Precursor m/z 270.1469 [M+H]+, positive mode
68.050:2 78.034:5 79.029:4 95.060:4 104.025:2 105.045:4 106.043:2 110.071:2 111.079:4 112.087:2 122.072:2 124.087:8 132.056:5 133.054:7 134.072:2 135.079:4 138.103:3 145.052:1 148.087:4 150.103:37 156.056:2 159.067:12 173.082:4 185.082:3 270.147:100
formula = C13H15N7
fragments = 173.082 C9H9N4+, 159.067 C8H7N4+, 150.103 C8H12N3+, 135.079 C7H9N3+, 132.056 C7H6N3+, 124.087 C6H10N3+, 95.060 C5H7N2+, 79.029 C4H3N2+
smiles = c1(NC2CCc3nc(CC)nn3C2)nccnc1C#N
instrument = Bruker timsTOF Pro 2
collision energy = 20/40/60 eV combined
ccs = 163.9
